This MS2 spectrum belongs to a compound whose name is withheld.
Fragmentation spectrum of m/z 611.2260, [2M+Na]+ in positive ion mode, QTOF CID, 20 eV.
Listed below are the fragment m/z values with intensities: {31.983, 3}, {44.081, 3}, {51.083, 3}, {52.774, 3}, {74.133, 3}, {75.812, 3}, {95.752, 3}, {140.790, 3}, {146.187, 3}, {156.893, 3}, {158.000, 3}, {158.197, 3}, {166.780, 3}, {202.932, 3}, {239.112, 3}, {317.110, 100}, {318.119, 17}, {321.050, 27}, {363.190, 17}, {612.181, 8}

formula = C12H17F3N2O3
smiles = C(F)(F)(F)C1CN(C(=O)C2(OC)CCC2)CC1C(N)=O
name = (3S,4S)-1-(1-methoxycyclobutanecarbonyl)-4-(trifluoromethyl)pyrrolidine-3-carboxamide
